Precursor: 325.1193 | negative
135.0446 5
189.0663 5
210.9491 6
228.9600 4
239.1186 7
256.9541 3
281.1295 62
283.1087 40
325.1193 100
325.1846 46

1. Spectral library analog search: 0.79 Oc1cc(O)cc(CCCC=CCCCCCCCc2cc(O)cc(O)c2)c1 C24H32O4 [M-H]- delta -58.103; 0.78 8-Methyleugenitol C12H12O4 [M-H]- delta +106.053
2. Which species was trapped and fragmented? [M-H]-
3. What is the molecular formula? C18H18N2O4
4. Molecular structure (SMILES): c1(C(=O)O)ccc(CCNC(=O)c2ccc(NC(C)=O)cc2)cc1
5. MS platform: Orbitrap ID-X
6. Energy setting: NCE 20%
